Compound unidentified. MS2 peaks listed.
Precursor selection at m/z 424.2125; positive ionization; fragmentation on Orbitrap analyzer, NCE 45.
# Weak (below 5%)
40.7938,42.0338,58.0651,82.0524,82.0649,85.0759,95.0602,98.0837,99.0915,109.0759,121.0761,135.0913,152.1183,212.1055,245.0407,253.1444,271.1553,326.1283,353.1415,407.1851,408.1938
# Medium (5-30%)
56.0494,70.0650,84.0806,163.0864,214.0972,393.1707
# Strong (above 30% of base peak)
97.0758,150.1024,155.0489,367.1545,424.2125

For [M+H]+ the neutral molecule weighs 424.2125 - 1.0073 = 423.2052.
Mass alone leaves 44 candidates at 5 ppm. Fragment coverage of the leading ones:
C18H29N7O3S -0.1 ppm, 99%
C26H25N5O -1.6 ppm, 99%
C18H27ClFN9 -2.3 ppm, 98%
Tie-break: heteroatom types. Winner C26H25N5O (-1.6 ppm, RDBE 17); runner-up C18H29N7O3S needs more element kinds.
With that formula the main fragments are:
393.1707 C25H21N4O+, loss of methylamine (CH5N)
367.1545 C23H19N4O+, loss of C3H7N
155.0489 C11H7O+, loss of C15H19N5
150.1024 C8H12N3+, loss of C18H14N2O
97.0758 C5H9N2+, loss of C21H17N3O
Substructure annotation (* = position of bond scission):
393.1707 *CCN(CC*)c1ccc(-c2ccc(NC(=O)c3cccc4ccccc34)cc2)nn1
155.0489 *C(=O)c1cccc2ccccc12
97.0758 *N1CCN(C)CC1
Formula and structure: C26H25N5O; c1(C(=O)Nc2ccc(-c3ccc(N4CCN(C)CC4)nn3)cc2)cccc2ccccc12
